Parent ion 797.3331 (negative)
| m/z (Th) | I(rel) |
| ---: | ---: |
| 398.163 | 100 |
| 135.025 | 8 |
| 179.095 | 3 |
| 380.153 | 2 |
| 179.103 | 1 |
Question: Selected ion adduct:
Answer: [2M-H]-
Question: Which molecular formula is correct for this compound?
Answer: C20H22FN5O3
Question: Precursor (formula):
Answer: C40H43F2N10O6-
Question: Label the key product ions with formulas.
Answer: 135.025 C8H4FO-
Question: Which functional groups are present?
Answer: amide; alcohol; benzene ring; pyrrolidine; furan; pyrimidine; aryl fluoride
Question: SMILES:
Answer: CN(C)c1cc(N2CC(O)CC2CNC(=O)c2coc3cc(F)ccc23)ncn1
Question: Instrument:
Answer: Bruker timsTOF Pro 2
Question: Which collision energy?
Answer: stepped 20/40/60 eV
Question: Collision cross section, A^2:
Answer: 266.7
